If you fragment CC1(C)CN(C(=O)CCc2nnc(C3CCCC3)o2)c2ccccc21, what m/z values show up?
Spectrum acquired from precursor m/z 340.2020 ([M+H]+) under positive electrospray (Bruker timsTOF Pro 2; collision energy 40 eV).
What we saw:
72.045 = 90
82.030 = 61
94.066 = 158
100.040 = 420
125.035 = 155
148.112 = 84
165.102 = 54
193.098 = 1000
Collision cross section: 192.4
